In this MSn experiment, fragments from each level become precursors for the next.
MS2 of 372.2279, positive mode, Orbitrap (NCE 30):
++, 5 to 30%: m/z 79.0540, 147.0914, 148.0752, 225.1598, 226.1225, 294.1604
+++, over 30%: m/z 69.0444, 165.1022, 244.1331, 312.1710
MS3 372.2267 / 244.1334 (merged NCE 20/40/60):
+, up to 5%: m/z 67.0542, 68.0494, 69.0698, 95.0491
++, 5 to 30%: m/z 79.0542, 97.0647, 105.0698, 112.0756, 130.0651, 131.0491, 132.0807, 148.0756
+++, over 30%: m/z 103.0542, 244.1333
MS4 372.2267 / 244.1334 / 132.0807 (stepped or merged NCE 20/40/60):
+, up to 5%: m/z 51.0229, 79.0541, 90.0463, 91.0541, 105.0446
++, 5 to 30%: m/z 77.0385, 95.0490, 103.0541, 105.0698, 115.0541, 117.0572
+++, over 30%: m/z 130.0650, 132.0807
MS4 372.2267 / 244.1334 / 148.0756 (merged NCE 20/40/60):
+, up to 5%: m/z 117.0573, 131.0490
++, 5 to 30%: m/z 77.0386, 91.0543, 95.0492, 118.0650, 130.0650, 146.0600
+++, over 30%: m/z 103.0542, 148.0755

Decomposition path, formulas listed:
C21H30N3O3+, minus C6H12N2O gives C15H18NO2+, minus C6H8O2 gives C9H10N+
C21H30N3O3+, minus C6H12N2O gives C15H18NO2+, minus C6H8O gives C9H10NO+
Adduct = [M+H]+
Formula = C21H29N3O3
Smiles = CC(C)OCc1ccccc1CC(=O)NC1CC(Cn2cccn2)CC1O
